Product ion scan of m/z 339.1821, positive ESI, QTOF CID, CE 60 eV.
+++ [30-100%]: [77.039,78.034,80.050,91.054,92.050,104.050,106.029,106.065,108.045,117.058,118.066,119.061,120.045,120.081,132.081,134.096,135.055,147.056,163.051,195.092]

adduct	[M+H]+
neutral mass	338.1743
candidate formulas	C13H28Cl2N6 (-1.3 ppm), C19H22N4O2 (+1.6 ppm), C9H20F2N10O2 (+2.8 ppm), C14H22F4N4O (+5.5 ppm), C12H27FN6S2 (+7.6 ppm); 38 CHNOPSFCl formulas within 10 ppm
formula	C19H22N4O2
precursor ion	C19H23N4O2+
fragments	163.051 C8H7N2O2+, 120.045 C7H6NO+, 108.045 C6H6NO+, 106.029 C6H4NO+, 92.050 C6H6N+
smiles	CNC(=O)c1ccc(C(=O)N2CCCN(c3ccccc3)CC2)cn1
name	N-methyl-5-(4-phenyl-1,4-diazepane-1-carbonyl)pyridine-2-carboxamide
